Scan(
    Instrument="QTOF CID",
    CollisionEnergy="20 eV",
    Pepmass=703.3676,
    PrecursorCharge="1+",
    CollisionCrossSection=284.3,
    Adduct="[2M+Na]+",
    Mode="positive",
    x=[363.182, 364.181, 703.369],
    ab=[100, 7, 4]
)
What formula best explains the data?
C19H24N4O2
